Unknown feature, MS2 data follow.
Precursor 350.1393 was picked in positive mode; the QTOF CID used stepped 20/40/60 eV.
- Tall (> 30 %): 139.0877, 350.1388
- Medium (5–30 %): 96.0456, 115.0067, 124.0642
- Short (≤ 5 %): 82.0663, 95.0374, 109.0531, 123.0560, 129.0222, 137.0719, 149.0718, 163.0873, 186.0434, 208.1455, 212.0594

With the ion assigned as [M+H]+, the free molecule has mass 350.1393 - 1.0073 = 349.1320.
Accurate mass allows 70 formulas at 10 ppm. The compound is C16H20ClN5O2 (+4.2 ppm, 9 rings plus double bonds).
Taking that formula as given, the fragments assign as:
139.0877 C7H11N2O+, loss of C9H10ClN3O
115.0067 C4H4ClN2+, loss of C12H17N3O2
96.0456 C5H6NO+, loss of C11H15ClN4O
Fragment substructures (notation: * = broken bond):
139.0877 *Oc1cccnc1N(C)C
115.0067 *Cn1cc(Cl)cn1
96.0456 *C(=O)N1CCC(*)C1
It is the C16H20ClN5O2 compound drawn as CN(C)c1ncccc1OC1CCN(C(=O)Cn2cc(Cl)cn2)C1.
